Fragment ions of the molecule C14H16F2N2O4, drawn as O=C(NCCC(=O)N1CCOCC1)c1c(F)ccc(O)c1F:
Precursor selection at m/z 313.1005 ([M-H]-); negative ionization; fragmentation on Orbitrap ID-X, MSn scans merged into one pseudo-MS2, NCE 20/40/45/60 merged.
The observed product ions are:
[MZ: 129.0156, rel_int: 1.000 | MZ: 313.0997, rel_int: 0.970 | MZ: 89.0033, rel_int: 0.503 | MZ: 61.0083, rel_int: 0.258 | MZ: 109.0095, rel_int: 0.227 | MZ: 172.0212, rel_int: 0.176 | MZ: 41.9982, rel_int: 0.102 | MZ: 108.0255, rel_int: 0.033 | MZ: 41.0031, rel_int: 0.023]
